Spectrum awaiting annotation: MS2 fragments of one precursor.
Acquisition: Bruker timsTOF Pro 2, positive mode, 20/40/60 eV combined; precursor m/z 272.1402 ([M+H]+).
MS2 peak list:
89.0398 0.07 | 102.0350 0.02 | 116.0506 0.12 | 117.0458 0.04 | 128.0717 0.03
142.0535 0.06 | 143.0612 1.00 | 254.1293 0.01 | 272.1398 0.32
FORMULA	C15H17N3O2
SMILES	O=C(O)C1CCCN(Cc2ccc3nccnc3c2)C1
